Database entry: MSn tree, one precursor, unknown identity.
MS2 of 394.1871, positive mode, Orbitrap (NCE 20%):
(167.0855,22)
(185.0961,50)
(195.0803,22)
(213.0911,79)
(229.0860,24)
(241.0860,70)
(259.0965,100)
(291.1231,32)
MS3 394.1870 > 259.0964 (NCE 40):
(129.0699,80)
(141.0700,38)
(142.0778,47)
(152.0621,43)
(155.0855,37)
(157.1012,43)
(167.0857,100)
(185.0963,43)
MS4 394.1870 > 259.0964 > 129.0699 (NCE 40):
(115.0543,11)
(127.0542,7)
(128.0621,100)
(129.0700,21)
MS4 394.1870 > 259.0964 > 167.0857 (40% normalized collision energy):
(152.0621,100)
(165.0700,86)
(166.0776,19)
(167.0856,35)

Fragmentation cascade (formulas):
C20H28NO7+ -(C5H13NO3)-> C15H15O4+
{"adduct": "[M+NH4]+", "formula": "C20H24O7", "class": "Lipids and lipid-like molecules > Prenol lipids > Terpene lactones", "smiles": "C=C(C)C(=O)OC1C(C=O)=CCCC(CO)=CC2OC(=O)C(=C)C2C1OC"}
